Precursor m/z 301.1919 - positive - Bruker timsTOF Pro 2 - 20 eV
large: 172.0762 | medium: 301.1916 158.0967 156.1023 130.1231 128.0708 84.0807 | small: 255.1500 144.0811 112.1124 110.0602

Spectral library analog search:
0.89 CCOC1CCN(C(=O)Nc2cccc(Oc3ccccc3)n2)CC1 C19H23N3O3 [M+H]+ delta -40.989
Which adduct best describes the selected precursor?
[M+H]+
Candidate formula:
C18H24N2O2
Diagnostic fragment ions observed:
84.0807 = tetrahydropyridinium (piperidine type)
Functional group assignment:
amide, benzene ring, indole, piperidine
Annotated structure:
CCOC1CCN(C(=O)c2cc3c(C)cc(C)cc3[nH]2)CC1
